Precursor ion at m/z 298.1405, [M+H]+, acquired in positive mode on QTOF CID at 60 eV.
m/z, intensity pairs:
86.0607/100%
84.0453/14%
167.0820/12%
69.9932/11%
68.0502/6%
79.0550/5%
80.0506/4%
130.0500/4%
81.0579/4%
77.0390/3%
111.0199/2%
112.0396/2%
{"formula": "C13H19N3O5", "smiles": "CC(C)(C)c1cc(NC(=O)N2CCOC(C(=O)O)C2)no1"}
